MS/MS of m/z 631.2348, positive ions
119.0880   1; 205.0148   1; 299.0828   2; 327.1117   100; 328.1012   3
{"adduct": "[2M+Na]+", "neutral_mass": "304.1223", "formula": "C16H17FN2O3", "fragments": "327.1117 C16H17FN2NaO3+", "groups": "amide, benzene ring, aryl fluoride", "smiles": "CCOc1nc(C(=O)N2CCCc3ccc(F)c(C)c32)co1", "instrument": "Bruker timsTOF Pro 2", "collision_energy": "60 eV", "ccs": "250.1"}
